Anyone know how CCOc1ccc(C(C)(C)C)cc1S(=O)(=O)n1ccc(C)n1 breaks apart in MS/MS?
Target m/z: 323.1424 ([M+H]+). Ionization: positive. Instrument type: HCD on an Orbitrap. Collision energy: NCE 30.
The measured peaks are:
strong (>30%): 197.0631 [C10H13O2S+] 149.0960 [C10H13O+]
medium (5-30%): 57.0698 [C4H9+] 139.0212 [C7H7OS+] 148.0882 [C10H12O+] 151.0575 [C9H11S+]
weak (<5%): 223.0790 [C12H15O2S+] 182.0397 [C9H10O2S+] 179.0526 [C10H11OS+]
